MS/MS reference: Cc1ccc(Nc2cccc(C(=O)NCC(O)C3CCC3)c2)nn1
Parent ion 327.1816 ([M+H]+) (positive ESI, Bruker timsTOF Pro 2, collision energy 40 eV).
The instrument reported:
# + [up to 5%]
183.0800
# ++ [5 to 30%]
143.0616; 156.0691; 157.0763
# +++ [over 30%]
184.0882; 212.0828
Ion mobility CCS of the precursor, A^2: 192.8
